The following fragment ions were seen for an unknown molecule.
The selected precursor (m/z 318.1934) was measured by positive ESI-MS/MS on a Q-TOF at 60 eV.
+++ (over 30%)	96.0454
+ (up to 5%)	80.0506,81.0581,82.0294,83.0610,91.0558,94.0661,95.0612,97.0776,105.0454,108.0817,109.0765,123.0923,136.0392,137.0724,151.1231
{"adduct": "[M+H]+", "formula": "C16H23N5O2", "smiles": "Cc1cc(Cn2nnc(C(=O)N3C(C)CCC3(C)C)c2C)on1"}
